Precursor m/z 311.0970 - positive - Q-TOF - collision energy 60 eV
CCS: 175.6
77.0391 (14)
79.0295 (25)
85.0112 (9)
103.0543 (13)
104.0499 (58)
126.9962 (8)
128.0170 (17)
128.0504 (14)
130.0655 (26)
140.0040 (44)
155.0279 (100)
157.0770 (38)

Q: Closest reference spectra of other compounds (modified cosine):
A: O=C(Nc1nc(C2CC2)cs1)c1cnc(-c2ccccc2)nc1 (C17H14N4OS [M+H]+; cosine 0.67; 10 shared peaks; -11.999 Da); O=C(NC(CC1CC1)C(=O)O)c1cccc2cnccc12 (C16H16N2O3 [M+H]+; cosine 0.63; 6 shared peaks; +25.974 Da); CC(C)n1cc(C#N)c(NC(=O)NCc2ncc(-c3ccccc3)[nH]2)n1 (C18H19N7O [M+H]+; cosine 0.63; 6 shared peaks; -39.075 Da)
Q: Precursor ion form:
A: [M+H]+
Q: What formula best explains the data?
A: C16H14N4OS
Q: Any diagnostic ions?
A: 77.0391 = phenyl
Q: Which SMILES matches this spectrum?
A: CCc1csc(NC(=O)c2cnc(-c3ccccc3)nc2)n1
